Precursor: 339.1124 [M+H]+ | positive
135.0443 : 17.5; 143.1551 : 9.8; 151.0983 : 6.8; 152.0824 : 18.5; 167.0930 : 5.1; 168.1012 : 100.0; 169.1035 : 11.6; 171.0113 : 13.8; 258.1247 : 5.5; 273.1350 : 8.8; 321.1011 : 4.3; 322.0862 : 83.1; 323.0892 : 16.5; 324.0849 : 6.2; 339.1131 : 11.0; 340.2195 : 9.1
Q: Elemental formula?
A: C14H18N4O4S
Q: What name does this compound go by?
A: 4-(4-methoxybenzenesulfonamido)-3-(propan-2-yl)-1H-pyrazole-5-carboxamide
Q: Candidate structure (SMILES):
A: COc1ccc(S(=O)(=O)Nc2c(C(C)C)n[nH]c2C(N)=O)cc1
Q: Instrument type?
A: Bruker timsTOF Pro 2
Q: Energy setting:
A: 20 eV
Q: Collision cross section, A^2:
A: 171.9
